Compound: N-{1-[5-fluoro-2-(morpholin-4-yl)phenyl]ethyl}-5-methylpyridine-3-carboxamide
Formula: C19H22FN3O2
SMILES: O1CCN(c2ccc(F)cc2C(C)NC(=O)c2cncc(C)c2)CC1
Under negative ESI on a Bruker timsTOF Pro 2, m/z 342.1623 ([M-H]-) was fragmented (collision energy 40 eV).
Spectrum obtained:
92.0509 (I=35) [C6H6N-]
92.0536 (I=9)
95.0306 (I=3) [C6H4F-]
110.0393 (I=3) [C6H5FN-]
111.0256 (I=93)
124.0573 (I=14) [C7H7FN-]
134.0404 (I=18) [C8H5FN-]
134.0599 (I=8) [C8H8NO-]
135.0557 (I=38) [C7H7N2O-]
135.0589 (I=5)
136.0568 (I=100) [C8H7FN-]
161.0712 (I=50) [C9H9N2O-]
186.0705 (I=3)
255.0886 (I=5)
298.1335 (I=4) [C17H17FN3O-]
312.1511 (I=3) [C18H19FN3O-]
324.1519 (I=6) [C19H19FN3O-]
342.1593 (I=5) [C19H21FN3O2-]
